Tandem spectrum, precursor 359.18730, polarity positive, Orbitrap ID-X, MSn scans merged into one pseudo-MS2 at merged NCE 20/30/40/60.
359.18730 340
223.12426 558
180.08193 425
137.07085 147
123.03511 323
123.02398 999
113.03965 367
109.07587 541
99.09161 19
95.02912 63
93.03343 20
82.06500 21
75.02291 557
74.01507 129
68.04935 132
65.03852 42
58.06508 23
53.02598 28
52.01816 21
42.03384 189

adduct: [M+H]+
candidate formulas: C19H31FOS2 (0.0 ppm), C19H23FN4O2 (-1.3 ppm), C14H26F4N4S (-3.9 ppm); 31 CHNOPSFCl formulas within 5 ppm
formula: C19H23FN4O2
smiles: Cc1n[nH]c(C)c1CC(=O)N1CCCN(C(=O)c2ccc(F)cc2)CC1
